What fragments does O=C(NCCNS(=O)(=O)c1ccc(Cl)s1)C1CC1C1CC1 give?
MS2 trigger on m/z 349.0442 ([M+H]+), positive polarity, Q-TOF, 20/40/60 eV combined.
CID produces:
81.070:100[C6H9+] 79.055:43[C6H7+] 109.065:40[C7H9O+] 240.987:22[C6H10ClN2O2S2+] 151.123:12[C9H15N2+] 349.045:11[C13H18ClN2O3S2+] 77.039:9[C6H5+] 180.918:7[C4H2ClO2S2+] 123.023:7[C2H7N2O2S+] 152.108:4[C9H14NO+] 104.957:4 223.961:3[C6H7ClNO2S2+] 67.055:2[C5H7+]
